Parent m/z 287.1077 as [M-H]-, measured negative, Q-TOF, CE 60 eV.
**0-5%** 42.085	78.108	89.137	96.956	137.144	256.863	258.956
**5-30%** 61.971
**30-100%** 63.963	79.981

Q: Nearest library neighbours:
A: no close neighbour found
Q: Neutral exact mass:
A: 288.1144
Q: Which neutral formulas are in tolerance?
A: C11H18FN4O2P (-0.6 ppm), C9H21FN2O5S (-1.9 ppm), C12H20N2O4S (+2.1 ppm); 38 CHNOPSFCl formulas within 10 ppm
Q: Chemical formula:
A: C12H20N2O4S
Q: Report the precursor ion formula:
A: C12H19N2O4S-
Q: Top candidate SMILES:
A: Cc1oc(C(=O)NC(C)C(C)(C)C)cc1S(N)(=O)=O
Q: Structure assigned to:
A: N-(3,3-dimethylbutan-2-yl)-5-methyl-4-sulfamoylfuran-2-carboxamide
